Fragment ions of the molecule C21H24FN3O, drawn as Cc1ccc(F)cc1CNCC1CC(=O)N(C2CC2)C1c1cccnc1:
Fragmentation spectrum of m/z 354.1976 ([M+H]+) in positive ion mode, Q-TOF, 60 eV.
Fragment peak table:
77.0400 10
103.0553 19
117.0582 8
118.0658 10
123.0612 100 C8H8F+
130.0664 5
132.0817 8
135.0488 8 C8H6FN+
